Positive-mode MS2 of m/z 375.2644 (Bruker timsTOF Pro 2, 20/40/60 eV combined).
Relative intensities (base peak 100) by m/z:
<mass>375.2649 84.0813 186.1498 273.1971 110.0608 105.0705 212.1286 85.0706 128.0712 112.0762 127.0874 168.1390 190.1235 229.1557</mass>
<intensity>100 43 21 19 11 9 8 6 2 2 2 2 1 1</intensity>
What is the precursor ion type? [M+H]+
Neutral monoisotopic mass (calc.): 374.2569
Annotate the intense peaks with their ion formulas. 273.1971 C17H25N2O+, 212.1286 C11H18NO3+, 186.1498 C10H20NO2+, 110.0608 C6H8NO+, 105.0705 C8H9+, 84.0813 C5H10N+
Ion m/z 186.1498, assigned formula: C10H20NO2+
Substructure-indicative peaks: 84.0813 = tetrahydropyridinium (piperidine type)
From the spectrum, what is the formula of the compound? C22H34N2O3
Identify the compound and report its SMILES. Cc1ccc(C(C)(C)CNC(=O)N2CCC(OCC3CCCO3)CC2)cc1
